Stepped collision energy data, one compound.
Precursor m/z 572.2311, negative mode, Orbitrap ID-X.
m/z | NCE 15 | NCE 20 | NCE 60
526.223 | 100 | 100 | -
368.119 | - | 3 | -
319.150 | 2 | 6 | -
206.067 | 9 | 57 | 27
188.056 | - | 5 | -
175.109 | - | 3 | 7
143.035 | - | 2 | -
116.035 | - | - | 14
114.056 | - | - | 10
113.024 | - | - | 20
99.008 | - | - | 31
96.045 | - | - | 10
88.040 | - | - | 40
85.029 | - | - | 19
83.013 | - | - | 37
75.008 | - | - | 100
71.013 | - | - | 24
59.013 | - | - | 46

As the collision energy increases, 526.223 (C20H36N3O13-) gives way to 75.008 (C2H3O3-) as the dominant ion.
The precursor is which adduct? [M+HCOO]-. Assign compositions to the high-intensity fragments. 526.223 C20H36N3O13-; 206.067 C7H12NO6-; 116.035 C4H6NO3-; 113.024 C5H5O3-; 99.008 C4H3O3-; 88.040 C3H6NO2-; 85.029 C4H5O2-; 83.013 C4H3O2-. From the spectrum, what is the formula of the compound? C20H37N3O13. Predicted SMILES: CNC1CC(N)C(O)C(OC2OC(CO)C(O)C3OC4(OC(C(N)CO)C(O)C(O)C4O)OC23)C1O. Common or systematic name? hygromycin b. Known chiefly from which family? Streptomycetaceae.
